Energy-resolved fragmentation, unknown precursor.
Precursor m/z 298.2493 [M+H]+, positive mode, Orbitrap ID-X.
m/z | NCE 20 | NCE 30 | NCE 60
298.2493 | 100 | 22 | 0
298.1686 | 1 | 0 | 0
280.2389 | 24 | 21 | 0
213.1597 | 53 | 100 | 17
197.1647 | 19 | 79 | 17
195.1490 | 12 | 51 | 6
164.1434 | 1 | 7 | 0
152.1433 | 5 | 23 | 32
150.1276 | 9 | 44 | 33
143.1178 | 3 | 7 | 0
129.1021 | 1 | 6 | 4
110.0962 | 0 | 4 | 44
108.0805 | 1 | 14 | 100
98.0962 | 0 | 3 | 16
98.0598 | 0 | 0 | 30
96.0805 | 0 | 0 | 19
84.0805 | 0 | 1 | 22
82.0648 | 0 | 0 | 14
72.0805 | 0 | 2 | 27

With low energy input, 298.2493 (C16H32N3O2+) is the prominent product ion; with high energy input, 108.0805 (C7H10N+) is.
Q: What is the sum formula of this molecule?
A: C16H31N3O2
Q: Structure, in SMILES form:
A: C(C(=O)NC(C)C)N1CCC(O)(CN2CCCCC2)CC1
Q: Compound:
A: 2-{4-hydroxy-4-[(piperidin-1-yl)methyl]piperidin-1-yl}-N-(propan-2-yl)acetamide
